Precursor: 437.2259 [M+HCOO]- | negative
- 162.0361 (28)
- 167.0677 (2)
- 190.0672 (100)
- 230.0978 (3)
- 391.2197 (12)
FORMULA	C22H30F2N2O2
GROUPS	amide; benzene ring; piperidine; aryl fluoride
SMILES	C1CCC1(C(=O)N1CCC(C(=O)NC(C)C(C)C)CC1)c1ccc(F)cc1F
INSTRUMENT	Bruker timsTOF Pro 2
COLLISION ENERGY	40 eV
CCS	206.4
